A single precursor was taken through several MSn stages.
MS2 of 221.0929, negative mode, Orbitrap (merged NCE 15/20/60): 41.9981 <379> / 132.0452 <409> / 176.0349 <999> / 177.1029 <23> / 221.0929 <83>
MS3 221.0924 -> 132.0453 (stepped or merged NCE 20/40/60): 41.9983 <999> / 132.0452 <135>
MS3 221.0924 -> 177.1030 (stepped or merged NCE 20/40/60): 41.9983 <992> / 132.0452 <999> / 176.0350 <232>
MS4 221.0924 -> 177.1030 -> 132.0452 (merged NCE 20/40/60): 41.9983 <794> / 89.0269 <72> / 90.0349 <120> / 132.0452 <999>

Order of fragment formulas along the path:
C11H13N2O3- -(C3H7NO2)-> C8H6NO-
C11H13N2O3- -(CO2)-> C10H13N2O- -(C2H7N)-> C8H6NO-
1. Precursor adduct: [M-H]-
2. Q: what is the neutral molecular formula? C11H14N2O3
3. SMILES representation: Cc1ccc(NC(=O)N(C)C)c(C(=O)O)c1
